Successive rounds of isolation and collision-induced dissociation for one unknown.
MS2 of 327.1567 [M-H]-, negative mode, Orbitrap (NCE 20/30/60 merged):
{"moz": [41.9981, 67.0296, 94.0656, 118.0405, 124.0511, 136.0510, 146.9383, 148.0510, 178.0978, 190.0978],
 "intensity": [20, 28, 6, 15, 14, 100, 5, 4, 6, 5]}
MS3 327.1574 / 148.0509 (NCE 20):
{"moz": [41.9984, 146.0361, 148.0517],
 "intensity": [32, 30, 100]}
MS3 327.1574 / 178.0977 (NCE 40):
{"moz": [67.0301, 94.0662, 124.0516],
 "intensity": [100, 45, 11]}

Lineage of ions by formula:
C16H19N6O2-, minus C9H13N3O gives C7H6N3O-
C16H19N6O2-, minus C7H7N3O gives C9H12N3O-
FORMULA: C16H20N6O2
SMILES: CNC(=O)c1ccn(C2CCCN(c3ccncc3C(N)=O)C2)n1
